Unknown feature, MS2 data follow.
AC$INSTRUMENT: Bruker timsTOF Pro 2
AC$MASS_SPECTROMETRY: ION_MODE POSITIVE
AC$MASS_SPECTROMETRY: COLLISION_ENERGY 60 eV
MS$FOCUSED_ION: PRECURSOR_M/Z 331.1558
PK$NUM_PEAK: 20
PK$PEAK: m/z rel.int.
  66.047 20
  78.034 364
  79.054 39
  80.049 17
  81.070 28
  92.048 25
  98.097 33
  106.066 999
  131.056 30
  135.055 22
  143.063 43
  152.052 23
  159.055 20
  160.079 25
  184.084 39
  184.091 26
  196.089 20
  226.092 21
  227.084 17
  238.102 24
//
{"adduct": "[M+H-H2O]+", "neutral_mass": "348.1586", "formula": "C20H20N4O2", "groups": "amide; aniline nitrogen; benzene ring; pyridine", "smiles": "Cc1cc(=O)c(C(=O)Nc2ccccc2NCCc2ccccn2)c[nH]1"}
